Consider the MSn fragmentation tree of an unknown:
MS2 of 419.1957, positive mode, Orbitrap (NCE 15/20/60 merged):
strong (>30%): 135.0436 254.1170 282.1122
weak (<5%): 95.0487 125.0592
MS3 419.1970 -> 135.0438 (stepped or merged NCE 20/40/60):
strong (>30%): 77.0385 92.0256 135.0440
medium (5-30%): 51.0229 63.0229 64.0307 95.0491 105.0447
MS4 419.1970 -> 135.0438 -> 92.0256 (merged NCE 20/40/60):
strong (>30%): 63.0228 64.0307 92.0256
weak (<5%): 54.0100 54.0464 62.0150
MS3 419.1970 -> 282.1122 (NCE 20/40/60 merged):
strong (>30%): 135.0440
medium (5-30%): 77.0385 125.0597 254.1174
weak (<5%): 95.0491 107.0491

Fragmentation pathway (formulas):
C25H27N2O4+ -(C17H20N2O2)-> C8H7O2+ -(C2H3O)-> C6H4O+
C25H27N2O4+ -(C8H11NO)-> C17H16NO3+
{"adduct": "[M+H]+", "formula": "C25H26N2O4", "smiles": "CCOc1ccc(NC(=O)C(Cc2ccccc2)NC(=O)c2ccc(OC)cc2)cc1"}
